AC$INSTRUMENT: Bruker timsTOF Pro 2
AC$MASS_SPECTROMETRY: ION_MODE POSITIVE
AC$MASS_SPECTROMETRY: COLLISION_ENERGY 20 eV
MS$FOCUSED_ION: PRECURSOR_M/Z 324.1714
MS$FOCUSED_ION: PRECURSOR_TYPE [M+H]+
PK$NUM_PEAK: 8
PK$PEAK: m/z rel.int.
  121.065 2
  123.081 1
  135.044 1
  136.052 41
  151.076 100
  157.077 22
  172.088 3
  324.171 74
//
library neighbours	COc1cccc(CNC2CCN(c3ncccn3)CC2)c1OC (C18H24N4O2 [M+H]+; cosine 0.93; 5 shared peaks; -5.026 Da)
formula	C19H21N3O2
fragments	172.088 C10H10N3+; 157.077 C10H9N2+; 151.076 C9H11O2+
smiles	COc1cccc(CNCc2ccc(-n3ccnc3)cc2)c1OC
